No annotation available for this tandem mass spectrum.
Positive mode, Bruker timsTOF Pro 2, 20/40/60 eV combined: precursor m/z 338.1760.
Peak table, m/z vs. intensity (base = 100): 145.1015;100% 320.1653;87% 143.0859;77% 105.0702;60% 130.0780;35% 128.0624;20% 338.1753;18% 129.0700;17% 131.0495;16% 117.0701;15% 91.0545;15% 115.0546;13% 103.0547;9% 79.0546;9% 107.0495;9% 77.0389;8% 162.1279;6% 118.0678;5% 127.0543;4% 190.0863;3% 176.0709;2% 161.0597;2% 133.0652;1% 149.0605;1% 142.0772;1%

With [M+H]+ as the ion type, we get M = 338.1760 - 1.0073 = 337.1687.
Got 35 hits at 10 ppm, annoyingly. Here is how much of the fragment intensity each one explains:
C18H24FNO4 -0.6 ppm, 99%
C14H23N7OS +0.7 ppm, 97%
C21H23NO3 +2.8 ppm, 99%
C16H24ClN5O +5.3 ppm, 99%
C15H24N5O2P +5.8 ppm, 99%
Fragment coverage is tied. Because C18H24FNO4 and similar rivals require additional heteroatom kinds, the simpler C21H23NO3 is chosen (+2.8 ppm; RDBE 11).
Can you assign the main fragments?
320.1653 C21H22NO2+, loss of water (H2O)
145.1015 C11H13+, loss of C10H11NO3
143.0859 C11H11+, loss of C10H13NO3
131.0495 C9H7O+, loss of C12H17NO2
130.0780 C10H10+, loss of C11H14NO3
129.0700 C10H9+, loss of C11H15NO3
128.0624 C10H8+, loss of C11H16NO3
117.0701 C9H9+, loss of C12H15NO3
105.0702 C8H9+, loss of C13H15NO3
Pieces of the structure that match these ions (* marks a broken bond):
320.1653 *C(=O)C(CC(=O)N1CC(Cc2cccc(C)c2)C1)c1ccccc1
145.1015 *CC(C*)Cc1cccc(C)c1
143.0859 *CC(C*)Cc1cccc(C)c1
117.0701 *C(*)Cc1cccc(C)c1
Taken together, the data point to Cc1cccc(CC2CN(C(=O)CC(C(=O)O)c3ccccc3)C2)c1 (C21H23NO3).
